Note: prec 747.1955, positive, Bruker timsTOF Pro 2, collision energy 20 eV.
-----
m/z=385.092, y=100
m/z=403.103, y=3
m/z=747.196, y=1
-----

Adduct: [2M+Na]+
Formula: C14H17F3N4O2S
